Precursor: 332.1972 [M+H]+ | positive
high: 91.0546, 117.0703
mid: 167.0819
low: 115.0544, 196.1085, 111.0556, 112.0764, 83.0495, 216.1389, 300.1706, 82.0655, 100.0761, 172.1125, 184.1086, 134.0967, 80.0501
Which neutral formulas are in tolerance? C18H25N3O3 (+1.0 ppm), C12H26N7O2P (+4.1 ppm), C14H21N9O (+9.1 ppm), C13H23F2N7O (-9.9 ppm); 24 CHNOPSFCl formulas within 10 ppm
Determine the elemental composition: C18H25N3O3
Ion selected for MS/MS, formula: C18H26N3O3+
Calc. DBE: 8
In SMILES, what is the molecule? COCC(Cc1ccccc1)NCC1CCC(c2nc(C)no2)O1
Name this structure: (1-methoxy-3-phenylpropan-2-yl)({[(2R,5S)-5-(3-methyl-1,2,4-oxadiazol-5-yl)oxolan-2-yl]methyl})amine
Instrument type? Bruker timsTOF Pro 2
CE: 40 eV
CCS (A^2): 175.3
